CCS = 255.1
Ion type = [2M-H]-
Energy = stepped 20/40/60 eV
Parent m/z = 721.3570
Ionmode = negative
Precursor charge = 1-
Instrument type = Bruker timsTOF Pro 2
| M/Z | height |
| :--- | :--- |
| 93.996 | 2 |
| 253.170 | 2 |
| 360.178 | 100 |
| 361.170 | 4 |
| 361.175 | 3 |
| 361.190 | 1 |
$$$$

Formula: C19H27N3O2S
double_bond_equivalents: 8
Functional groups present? sulfonamide; benzene ring; pyridine; piperidine
Write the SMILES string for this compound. CCCc1ccc2nccc(N3CCCC(CNS(C)(=O)=O)C3)c2c1
